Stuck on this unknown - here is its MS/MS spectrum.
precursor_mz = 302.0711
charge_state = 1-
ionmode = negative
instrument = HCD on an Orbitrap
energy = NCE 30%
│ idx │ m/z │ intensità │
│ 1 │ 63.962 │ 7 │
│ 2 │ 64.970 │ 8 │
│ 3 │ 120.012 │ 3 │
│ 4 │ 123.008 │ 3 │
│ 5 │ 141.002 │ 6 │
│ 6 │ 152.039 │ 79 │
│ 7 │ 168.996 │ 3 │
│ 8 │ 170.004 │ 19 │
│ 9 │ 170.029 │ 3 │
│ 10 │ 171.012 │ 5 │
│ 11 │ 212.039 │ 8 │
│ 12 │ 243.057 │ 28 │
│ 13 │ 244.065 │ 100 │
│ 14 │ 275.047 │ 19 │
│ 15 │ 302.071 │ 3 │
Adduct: [M-H]-
Formula: C12H17NO6S
Smiles: COCCN(C)S(=O)(=O)c1ccc(C(=O)O)cc1OC
